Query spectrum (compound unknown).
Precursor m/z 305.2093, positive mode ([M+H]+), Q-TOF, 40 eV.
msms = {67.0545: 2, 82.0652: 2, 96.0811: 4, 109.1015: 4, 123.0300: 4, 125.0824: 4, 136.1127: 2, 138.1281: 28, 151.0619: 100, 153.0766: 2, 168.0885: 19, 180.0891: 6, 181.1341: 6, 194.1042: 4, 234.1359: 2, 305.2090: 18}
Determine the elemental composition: C15H24N6O
2D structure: CC1CC2(CCNCC2)CN1C(=O)c1nc2n(n1)CCCN2
